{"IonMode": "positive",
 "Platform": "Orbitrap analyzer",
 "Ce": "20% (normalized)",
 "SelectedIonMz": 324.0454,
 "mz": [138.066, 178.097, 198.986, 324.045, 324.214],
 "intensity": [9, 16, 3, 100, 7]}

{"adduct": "[M+H]+", "formula": "C12H14BrN5O", "precursor_ion": "C12H15BrN5O+", "smiles": "COc1cnc(N2CC(Cn3cc(Br)cn3)C2)nc1"}
